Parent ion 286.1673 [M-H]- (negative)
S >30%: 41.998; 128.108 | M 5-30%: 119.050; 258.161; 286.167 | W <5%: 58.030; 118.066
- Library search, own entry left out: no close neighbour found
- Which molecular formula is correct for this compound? C15H21N5O
- Major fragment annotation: 128.108 C7H14NO-; 119.050 C8H7O-; 118.066 C8H8N-; 41.998 CNO-
- Telltale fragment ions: 41.998 = cyanate
- Present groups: amide, benzene ring
- Canonical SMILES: CCCC(C)CC(=O)NCc1ccc(-c2nn[nH]n2)cc1
- Which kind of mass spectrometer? Orbitrap ID-X, MSn scans merged into one pseudo-MS2
- CE: NCE 20/30/40/60 merged
